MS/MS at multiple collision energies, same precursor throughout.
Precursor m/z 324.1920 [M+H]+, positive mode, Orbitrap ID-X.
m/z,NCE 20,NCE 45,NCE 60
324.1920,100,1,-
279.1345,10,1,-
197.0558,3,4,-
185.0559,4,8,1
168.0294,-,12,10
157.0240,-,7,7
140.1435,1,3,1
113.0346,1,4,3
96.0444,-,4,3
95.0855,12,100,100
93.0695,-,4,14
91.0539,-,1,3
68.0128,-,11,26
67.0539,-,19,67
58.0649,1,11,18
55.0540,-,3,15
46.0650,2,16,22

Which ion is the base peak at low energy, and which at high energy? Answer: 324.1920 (C16H26N3O4+) and 95.0855 (C7H11+), respectively.
Main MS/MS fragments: 279.1345 C14H19N2O4+, 168.0294 C7H6NO4+, 95.0855 C7H11+, 93.0695 C7H9+, 68.0128 C3H2NO+, 67.0539 C5H7+, 58.0649 C3H8N+, 55.0540 C4H7+
Molecular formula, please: C16H25N3O4
Elucidated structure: CCOC(=O)c1cc(C(=O)NCC2(CN(C)C)CCCC2)on1
